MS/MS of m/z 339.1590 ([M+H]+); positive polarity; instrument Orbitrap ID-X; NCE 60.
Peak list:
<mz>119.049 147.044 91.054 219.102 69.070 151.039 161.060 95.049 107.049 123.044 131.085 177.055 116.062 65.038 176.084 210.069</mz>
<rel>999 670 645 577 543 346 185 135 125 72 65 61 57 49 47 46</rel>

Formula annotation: C21H22O4. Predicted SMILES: c1cc(O)ccc1C1CC(=O)c2cc(CC=C(C)C)c(OC)cc2O1. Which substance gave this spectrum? Bavachinin.
